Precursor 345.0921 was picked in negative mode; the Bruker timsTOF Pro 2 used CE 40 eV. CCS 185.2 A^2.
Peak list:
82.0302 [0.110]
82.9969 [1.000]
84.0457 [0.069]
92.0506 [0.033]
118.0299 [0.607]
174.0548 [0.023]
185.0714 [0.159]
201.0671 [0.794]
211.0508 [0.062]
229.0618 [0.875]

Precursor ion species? [M-H]-
Formula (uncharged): C17H18N2O4S
Functional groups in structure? ester; amide; methoxy; benzene ring; thiophene
Output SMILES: COC(=O)CCCNC(=O)c1cccc(NC(=O)c2cccs2)c1
Any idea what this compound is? methyl 4-{[3-(thiophene-2-amido)phenyl]formamido}butanoate
